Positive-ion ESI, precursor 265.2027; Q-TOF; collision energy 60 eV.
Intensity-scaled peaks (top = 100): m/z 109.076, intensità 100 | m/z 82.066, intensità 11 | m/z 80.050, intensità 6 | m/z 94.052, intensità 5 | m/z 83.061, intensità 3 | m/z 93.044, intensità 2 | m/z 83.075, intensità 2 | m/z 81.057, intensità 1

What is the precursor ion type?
[M+H]+
For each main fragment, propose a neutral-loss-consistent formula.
109.076 C6H9N2+, 94.052 C5H6N2+, 83.061 C4H7N2+, 82.066 C5H8N+, 80.050 C5H6N+
m/z 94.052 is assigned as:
C5H6N2+
Assign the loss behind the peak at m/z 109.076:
C8H16N2O
Which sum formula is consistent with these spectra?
C14H24N4O
Rings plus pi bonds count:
5
Which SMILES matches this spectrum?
CC1CCC(NC(=O)NC(C)c2cnn(C)c2)CC1
